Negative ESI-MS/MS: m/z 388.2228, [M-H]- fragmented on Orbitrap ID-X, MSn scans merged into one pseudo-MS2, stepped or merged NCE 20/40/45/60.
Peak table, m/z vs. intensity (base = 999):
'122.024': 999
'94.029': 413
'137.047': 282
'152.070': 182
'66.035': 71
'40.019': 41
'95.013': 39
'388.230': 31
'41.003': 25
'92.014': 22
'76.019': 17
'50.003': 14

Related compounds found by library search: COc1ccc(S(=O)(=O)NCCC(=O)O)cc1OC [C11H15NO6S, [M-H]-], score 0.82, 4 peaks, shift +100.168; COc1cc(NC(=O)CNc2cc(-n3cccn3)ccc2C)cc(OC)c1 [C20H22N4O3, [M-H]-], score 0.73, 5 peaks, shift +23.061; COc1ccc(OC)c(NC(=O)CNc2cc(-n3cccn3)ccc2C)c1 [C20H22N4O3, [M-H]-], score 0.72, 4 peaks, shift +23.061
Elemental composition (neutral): C21H31N3O4
Structure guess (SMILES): c1(OC)c(NC(=O)NC2CC3CCC(C2)N3C2CCOCC2)cccc1OC
